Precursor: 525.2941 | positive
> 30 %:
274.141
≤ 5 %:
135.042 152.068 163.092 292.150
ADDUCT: [2M+Na]+
NEUTRAL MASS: 251.1521
FORMULA: C14H21NO3
PRECURSOR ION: C28H42N2NaO6+
FRAGMENTS: 274.141 C14H21NNaO3+
SMILES: O=C(CC1=CCCCC1)NC1CCCC1C(=O)O
NAME: rac-(1R,2S)-2-[2-(cyclohex-1-en-1-yl)acetamido]cyclopentane-1-carboxylic acid
INSTRUMENT: Bruker timsTOF Pro 2
COLLISION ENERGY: 60 eV
CCS: 232.9
